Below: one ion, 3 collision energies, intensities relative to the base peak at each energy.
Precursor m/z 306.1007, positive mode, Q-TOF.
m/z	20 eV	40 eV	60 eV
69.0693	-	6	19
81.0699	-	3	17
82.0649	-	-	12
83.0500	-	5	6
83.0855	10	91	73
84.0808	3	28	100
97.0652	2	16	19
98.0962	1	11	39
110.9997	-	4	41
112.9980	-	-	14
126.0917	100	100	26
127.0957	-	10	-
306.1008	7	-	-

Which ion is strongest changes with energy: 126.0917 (C7H12NO+) at the low end, 84.0808 (C5H10N+) at the high end.
adduct: [M+H]+
formula: C15H16ClN3O2
smiles: CC1CCN(C(=O)c2nc(-c3cccc(Cl)c3)no2)CC1
name: 1-[3-(3-chlorophenyl)-1,2,4-oxadiazole-5-carbonyl]-4-methylpiperidine
